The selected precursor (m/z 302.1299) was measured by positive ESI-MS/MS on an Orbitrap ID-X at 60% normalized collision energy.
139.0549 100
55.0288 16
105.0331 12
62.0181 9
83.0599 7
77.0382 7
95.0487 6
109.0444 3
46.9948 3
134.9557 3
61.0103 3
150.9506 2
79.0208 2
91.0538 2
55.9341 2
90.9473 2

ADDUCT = [M+H]+
FORMULA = C16H16FN3O2
FRAGMENTS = 139.0549 C8H8FO+, 109.0444 C7H6F+, 105.0331 C7H5O+, 77.0382 C6H5+, 55.0288 C2H3N2+
SMILES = CCc1noc(-c2cccn2Cc2ccc(OC)c(F)c2)n1
NAME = 3-ETHYL-5-{1-[(3-FLUORO-4-METHOXYPHENYL)METHYL]-1H-PYRROL-2-YL}-1,2,4-OXADIAZOLE
